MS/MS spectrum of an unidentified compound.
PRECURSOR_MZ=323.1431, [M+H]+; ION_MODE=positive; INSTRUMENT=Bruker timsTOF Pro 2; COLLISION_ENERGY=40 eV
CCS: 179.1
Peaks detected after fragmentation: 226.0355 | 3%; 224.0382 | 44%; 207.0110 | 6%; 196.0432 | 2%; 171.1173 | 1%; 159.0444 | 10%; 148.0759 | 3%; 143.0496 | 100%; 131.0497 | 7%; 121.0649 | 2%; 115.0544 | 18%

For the [M+H]+ case the neutral comes to 323.1431 - 1.0073 = 322.1358 Da.
Mass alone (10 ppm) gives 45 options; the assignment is C16H22N2O3S, error +2.2 ppm, RDBE 7.
Breaking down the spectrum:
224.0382 C10H10NO3S+, loss of C6H13N
207.0110 C10H7O3S+, loss of C6H16N2
143.0496 C10H7O+, loss of C6H16N2O2S
115.0544 C9H7+, loss of C7H16N2O3S
Record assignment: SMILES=C=C(C)CN(CC)C(=O)c1cc2c(c(S(N)(=O)=O)c1)CCC2; formula=C16H22N2O3S
Similar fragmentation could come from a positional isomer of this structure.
